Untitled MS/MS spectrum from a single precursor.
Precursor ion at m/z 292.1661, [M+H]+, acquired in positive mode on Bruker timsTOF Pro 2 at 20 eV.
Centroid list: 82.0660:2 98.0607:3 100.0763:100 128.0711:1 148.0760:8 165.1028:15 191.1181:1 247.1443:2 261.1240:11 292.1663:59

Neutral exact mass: 291.1583
Parent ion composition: C15H22N3O3+
Peak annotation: 261.1240 C14H17N2O3+; 165.1028 C9H13N2O+; 148.0760 C9H10NO+; 100.0763 C5H10NO+
The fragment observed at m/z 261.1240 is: C14H17N2O3+
Identify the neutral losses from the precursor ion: CH5N (methylamine) to 261.1240
Formula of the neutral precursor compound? C15H21N3O3
Calculate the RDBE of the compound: 7
Functional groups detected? amide, secondary amine, benzene ring, morpholine
Structure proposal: C1CNC(C(=O)NCc2cccc(C(=O)NC)c2)C(C)O1
